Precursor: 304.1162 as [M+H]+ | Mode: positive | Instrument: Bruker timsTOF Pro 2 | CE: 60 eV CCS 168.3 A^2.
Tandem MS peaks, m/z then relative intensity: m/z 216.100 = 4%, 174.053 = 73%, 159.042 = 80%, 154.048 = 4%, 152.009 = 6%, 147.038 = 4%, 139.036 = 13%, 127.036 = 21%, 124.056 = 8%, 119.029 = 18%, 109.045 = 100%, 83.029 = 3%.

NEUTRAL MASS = 303.1082
CANDIDATE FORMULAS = C9H22FN3O3S2 (+0.9 ppm), C17H18FNOS (-1.3 ppm), C14H16F3NO3 (+2.3 ppm), C12H16ClF2N5 (+8.9 ppm); 43 CHNOPSFCl formulas within 10 ppm
FORMULA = C14H16F3NO3
FRAGMENTS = 216.100 C11H13F3N+, 174.053 C8H7F3N+, 159.042 C8H6F3+, 139.036 C8H5F2+, 127.036 C7H5F2+, 119.029 C8H4F+
SMILES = Cc1ccc(C(F)(F)F)cc1NC(=O)CC(C)(C)C(=O)O
